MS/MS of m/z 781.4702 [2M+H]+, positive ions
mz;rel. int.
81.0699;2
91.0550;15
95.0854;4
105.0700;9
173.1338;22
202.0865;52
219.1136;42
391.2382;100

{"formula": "C25H30N2O2", "precursor_ion": "C50H61N4O4+", "diagnostic_ions": "91.0550 = benzyl/tropylium", "groups": "amide, lactam, benzene ring", "smiles": "C1CCCC(C(NC(=O)c2cccc(CN3CCCC3=O)c2)c2ccccc2)C1", "name": "N-[cyclohexyl(phenyl)methyl]-3-[(2-oxopyrrolidin-1-yl)methyl]benzamide", "instrument": "Bruker timsTOF Pro 2", "collision_energy": "stepped 20/40/60 eV", "ccs": "275.7"}
